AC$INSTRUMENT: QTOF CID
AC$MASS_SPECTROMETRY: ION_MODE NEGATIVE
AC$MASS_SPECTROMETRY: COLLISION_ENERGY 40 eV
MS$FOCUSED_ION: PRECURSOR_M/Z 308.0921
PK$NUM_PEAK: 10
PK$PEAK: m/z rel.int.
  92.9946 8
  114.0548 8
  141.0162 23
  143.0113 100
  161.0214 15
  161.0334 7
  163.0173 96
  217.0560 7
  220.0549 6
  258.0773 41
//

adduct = [M-H]-
formula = C13H15F4NO3
smiles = CCC(CO)(CO)NC(=O)c1cc(C(F)(F)F)ccc1F
